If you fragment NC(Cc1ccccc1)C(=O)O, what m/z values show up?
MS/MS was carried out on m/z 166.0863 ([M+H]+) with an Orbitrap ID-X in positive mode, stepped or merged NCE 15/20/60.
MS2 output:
79.054 7 C6H7+
91.054 7 C7H7+
93.070 5 C7H9+
95.049 12
103.054 49 C8H7+
107.049 2
120.081 100 C8H10N+
131.049 4 C9H7O+
166.086 9 C9H12NO2+
